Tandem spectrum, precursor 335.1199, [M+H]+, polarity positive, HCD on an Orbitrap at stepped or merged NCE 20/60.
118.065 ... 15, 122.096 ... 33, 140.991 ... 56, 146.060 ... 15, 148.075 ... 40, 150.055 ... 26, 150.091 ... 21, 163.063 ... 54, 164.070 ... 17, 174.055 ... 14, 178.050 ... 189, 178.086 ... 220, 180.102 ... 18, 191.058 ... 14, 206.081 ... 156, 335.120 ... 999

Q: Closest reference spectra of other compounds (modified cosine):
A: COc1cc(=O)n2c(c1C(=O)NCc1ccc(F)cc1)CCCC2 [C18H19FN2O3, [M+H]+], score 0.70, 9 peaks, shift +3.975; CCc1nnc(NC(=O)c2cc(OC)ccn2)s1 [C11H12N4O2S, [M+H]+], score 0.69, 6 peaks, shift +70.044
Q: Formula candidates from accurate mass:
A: C17H16F2N2O3 (-0.8 ppm), C9H20F2N4O5S (+1.1 ppm), C11H22Cl2F2N4O (-3.7 ppm), C14H17F3N2O4 (-4.2 ppm), C9H23N2O9P (-4.5 ppm); 40 CHNOPSFCl formulas within 5 ppm
Q: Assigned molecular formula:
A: C17H16F2N2O3
Q: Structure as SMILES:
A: c1(OC)cc(=O)n2c(c1C(=O)Nc1cc(F)cc(F)c1)CCCC2
Q: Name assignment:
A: N-(3,5-difluorophenyl)-8-methoxy-6-oxo-2,3,4,6-tetrahydro-1H-quinolizine-9-carboxamide
